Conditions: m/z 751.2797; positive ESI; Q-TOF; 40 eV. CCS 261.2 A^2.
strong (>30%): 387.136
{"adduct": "[2M+Na]+", "formula": "C18H24N2O4S"}
